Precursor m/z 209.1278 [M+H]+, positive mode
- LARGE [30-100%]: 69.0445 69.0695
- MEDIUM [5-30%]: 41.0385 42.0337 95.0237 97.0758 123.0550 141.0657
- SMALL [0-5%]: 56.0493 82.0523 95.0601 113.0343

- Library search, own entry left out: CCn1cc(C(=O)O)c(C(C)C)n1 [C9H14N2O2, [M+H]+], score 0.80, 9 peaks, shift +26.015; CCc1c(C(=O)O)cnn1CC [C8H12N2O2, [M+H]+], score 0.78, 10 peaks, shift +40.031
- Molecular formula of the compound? C11H16N2O2
- Precursor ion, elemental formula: C11H17N2O2+
- Assign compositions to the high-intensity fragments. 69.0695 C5H9+; 69.0445 C3H5N2+; 41.0385 C3H5+
- Proposed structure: c1nn(C2CCCC2)c(CC)c1C(=O)O
- Which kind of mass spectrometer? Orbitrap ID-X
- Which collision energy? NCE 60
